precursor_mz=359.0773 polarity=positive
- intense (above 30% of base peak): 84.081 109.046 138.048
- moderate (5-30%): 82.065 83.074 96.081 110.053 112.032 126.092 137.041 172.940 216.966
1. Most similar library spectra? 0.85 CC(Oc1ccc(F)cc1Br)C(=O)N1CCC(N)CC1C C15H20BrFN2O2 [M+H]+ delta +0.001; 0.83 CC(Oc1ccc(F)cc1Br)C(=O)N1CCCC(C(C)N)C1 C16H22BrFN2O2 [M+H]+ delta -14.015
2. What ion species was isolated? [M+H]+
3. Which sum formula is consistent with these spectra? C15H20BrFN2O2
4. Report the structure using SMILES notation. CNC1CCCN(C(=O)C(C)Oc2ccc(F)cc2Br)C1
5. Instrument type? Bruker timsTOF Pro 2
6. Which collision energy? 60 eV
7. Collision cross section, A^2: 168.9
